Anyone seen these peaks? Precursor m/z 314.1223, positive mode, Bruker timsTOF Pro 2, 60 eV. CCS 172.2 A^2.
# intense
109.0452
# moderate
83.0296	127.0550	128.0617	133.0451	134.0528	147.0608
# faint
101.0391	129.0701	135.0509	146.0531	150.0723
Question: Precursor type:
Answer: [M+H]+
Question: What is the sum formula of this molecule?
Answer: C15H20FNO3S
Question: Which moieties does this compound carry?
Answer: amide, sulfone, benzene ring, aryl fluoride
Question: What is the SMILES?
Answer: CCCS(=O)(=O)CC(=O)NCC1(c2cccc(F)c2)CC1
